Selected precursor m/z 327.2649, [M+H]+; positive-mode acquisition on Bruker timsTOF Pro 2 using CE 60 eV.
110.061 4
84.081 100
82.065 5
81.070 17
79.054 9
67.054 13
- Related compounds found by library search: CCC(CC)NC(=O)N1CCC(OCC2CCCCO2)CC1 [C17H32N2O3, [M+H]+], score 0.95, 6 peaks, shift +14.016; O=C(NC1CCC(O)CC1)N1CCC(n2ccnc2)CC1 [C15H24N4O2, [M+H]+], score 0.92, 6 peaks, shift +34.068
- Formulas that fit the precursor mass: C18H34N2O3 (+2.1 ppm), C11H31FN8O2 (+6.8 ppm), C13H32F2N6O (-9.0 ppm), C16H33F3N2O (+9.6 ppm); 6 CHNOPSFCl formulas within 10 ppm
- Best-fit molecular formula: C18H34N2O3
- Top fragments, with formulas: 84.081 C5H10N+, 81.070 C6H9+, 67.054 C5H7+
- Any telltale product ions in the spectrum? 84.081 = tetrahydropyridinium (piperidine type)
- In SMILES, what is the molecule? O1CCCCC1COC1CCN(C(=O)NC(C)C(C)(C)C)CC1
